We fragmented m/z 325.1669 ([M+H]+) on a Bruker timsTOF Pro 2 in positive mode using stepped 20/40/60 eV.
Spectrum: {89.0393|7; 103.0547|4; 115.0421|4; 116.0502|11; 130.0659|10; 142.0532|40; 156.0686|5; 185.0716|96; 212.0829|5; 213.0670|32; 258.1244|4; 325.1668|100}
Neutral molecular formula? C18H20N4O2. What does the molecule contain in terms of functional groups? amide; nitrile; benzene ring. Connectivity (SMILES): CCN(CC(C)C#N)C(=O)c1nn(-c2ccccc2)c(C)cc1=O.
